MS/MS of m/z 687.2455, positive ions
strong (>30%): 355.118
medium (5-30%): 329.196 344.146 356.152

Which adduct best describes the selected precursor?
[2M+Na]+
State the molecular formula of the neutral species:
C16H17FN4O3
Ion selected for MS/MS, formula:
C32H34F2N8NaO6+
Instrument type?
Bruker timsTOF Pro 2
Which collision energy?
40 eV
Collision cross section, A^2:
258.1
